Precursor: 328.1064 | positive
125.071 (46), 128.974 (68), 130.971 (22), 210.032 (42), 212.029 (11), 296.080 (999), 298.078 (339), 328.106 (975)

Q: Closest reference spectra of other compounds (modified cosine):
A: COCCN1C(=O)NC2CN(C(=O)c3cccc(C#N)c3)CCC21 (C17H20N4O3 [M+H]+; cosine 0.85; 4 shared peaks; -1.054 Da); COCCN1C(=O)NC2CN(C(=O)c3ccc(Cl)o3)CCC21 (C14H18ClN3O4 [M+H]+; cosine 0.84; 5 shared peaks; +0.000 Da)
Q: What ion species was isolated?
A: [M+H]+
Q: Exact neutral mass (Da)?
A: 327.0986
Q: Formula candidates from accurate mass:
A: C14H24Cl2FNS (+0.2 ppm), C7H17F4N5O3S (+0.9 ppm), C14H18ClN3O4 (+1.7 ppm), C11H19ClFN3O5 (-1.8 ppm), C13H23Cl2NO4 (-3.9 ppm); 59 CHNOPSFCl formulas within 10 ppm
Q: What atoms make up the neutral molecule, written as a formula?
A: C14H18ClN3O4
Q: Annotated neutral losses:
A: CH4O (methanol) to 296.080
Q: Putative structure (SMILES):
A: COCCN1C(=O)NC2CN(C(=O)c3ccoc3Cl)CCC21
Q: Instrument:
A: Bruker timsTOF Pro 2
Q: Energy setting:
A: 20 eV
Q: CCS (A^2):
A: 163.9
